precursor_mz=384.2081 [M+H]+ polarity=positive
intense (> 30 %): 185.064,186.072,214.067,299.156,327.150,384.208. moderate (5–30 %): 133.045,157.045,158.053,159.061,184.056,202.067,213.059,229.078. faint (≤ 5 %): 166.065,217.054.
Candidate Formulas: C14H27F6N3O2 (+0.2 ppm), C22H26FN3O2 (-0.2 ppm), C19H30ClF4N (+1.4 ppm), C24H30ClNO (-2.0 ppm), C17H29N5O3S (+4.5 ppm); 28 CHNOPSFCl formulas within 5 ppm
Formula: C22H26FN3O2
Fragments: 327.150 C19H20FN2O2+, 299.156 C18H20FN2O+, 229.078 C13H10FN2O+, 214.067 C13H9FNO+, 213.059 C13H8FNO+, 186.072 C12H9FN+, 185.064 C12H8FN+, 184.056 C12H7FN+
Class: Organoheterocyclic compounds > Pyridines and derivatives > Phenylpyridines
Groups: amide, benzene ring, pyridine, aryl fluoride
Smiles: O=C(NCC(C)(C)C)c1ccc(-c2cc(C(=O)NC3CC3)cc(F)c2C)nc1
Name: Losmapimod
Instrument: Orbitrap ID-X, MSn scans merged into one pseudo-MS2
Collision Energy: NCE 20/40/45/60 merged
